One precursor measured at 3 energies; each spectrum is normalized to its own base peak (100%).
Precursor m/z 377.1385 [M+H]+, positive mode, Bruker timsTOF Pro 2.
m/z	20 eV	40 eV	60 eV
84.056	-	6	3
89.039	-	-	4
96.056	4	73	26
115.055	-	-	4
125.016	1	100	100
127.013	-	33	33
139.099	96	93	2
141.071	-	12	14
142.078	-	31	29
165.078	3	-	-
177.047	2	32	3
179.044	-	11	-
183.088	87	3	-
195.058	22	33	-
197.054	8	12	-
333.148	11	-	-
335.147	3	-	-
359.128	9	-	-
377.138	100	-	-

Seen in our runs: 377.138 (C18H22ClN4O3+) tops the low-energy scan, 125.016 (C7H6Cl+) tops the high-energy scan.
Top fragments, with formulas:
333.148 C17H22ClN4O+, 195.058 C11H12ClO+, 183.088 C7H11N4O2+, 177.047 C11H10Cl+, 142.078 C11H10+, 141.071 C11H9+, 139.099 C6H11N4+, 125.016 C7H6Cl+
Formula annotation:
C18H21ClN4O3
SMILES:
N1(C(=O)CC(C)Cc2ccc(Cl)cc2)Cc2nnc(C)n2CC1C(=O)O
